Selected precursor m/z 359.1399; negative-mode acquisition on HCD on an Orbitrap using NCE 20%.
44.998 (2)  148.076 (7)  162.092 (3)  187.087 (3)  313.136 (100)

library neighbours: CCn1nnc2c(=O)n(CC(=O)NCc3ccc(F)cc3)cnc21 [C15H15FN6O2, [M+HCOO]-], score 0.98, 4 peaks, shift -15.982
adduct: [M+HCOO]-
formula: C18H19FN2O2
fragments: 313.136 C18H18FN2O2-, 148.076 C9H10NO-
groups: amide; benzene ring; pyridine; aryl fluoride
smiles: O=C(COc1ccnc2c1CCCC2)NCc1ccccc1F
